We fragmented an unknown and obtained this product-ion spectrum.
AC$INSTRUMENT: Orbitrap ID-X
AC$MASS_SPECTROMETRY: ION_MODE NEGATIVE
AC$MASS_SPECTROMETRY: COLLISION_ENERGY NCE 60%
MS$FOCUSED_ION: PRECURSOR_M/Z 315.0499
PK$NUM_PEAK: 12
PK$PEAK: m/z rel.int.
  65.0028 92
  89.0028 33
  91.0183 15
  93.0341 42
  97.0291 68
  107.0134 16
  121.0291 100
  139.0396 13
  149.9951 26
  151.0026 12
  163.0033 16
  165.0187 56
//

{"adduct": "[M-H]-", "formula": "C16H12O7", "rdbe": "11", "groups": "phenol; methoxy; benzene ring", "smiles": "COc1cc(O)c2c(=O)c(O)c(-c3ccc(O)c(O)c3)oc2c1", "name": "Rhamnetin"}
